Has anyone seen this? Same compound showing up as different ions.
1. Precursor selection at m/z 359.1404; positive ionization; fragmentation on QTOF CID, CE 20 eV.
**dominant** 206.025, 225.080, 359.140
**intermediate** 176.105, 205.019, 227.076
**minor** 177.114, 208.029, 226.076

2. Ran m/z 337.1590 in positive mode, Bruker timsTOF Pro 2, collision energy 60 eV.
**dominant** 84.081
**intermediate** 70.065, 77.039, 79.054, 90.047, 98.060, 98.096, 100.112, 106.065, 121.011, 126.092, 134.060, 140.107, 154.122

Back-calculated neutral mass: 336.1512 from 359.1404 as [M+Na]+, 336.1517 from 337.1590 as [M+H]+.
Identify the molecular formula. C17H24N2O3S
Fragmentation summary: from the [M+H]+ precursor, 140.107 C8H14NO+, 126.092 C7H12NO+, 98.096 C6H12N+, 84.081 C5H10N+, 70.065 C4H8N+
What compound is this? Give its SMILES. CC(C(=O)N1CCCCCC1)S(=O)Cc1cccc(C(N)=O)c1
Any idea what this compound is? 3-{[1-(azepan-1-yl)-1-oxopropane-2-sulfinyl]methyl}benzamide
